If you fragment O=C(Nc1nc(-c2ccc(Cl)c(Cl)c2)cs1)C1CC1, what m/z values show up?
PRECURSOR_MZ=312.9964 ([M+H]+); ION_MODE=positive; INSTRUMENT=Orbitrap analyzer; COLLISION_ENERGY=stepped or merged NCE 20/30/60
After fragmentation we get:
> 30 %	244.970 [C9H7Cl2N2S+]; 312.996 [C13H11Cl2N2OS+]
5–30 %	210.002; 69.033 [C4H5O+]; 167.980
≤ 5 %	202.949; 182.991; 217.960; 41.039 [C3H5+]
